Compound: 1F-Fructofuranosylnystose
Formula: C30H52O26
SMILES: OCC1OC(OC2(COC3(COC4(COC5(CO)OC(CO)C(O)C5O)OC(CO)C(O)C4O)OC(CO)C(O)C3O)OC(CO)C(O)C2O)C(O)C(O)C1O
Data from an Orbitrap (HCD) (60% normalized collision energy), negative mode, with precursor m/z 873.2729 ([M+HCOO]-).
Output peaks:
- major, > 30 %: 59.013 / 71.013 / 89.024 / 101.024 / 113.024
- moderate, 5–30 %: 73.029 / 83.013 / 85.029 / 87.008 / 95.013 / 111.008 / 119.035
- minor, ≤ 5 %: 97.029 / 99.008 / 125.024 / 129.019 / 131.035 / 143.035 / 161.045 / 179.055
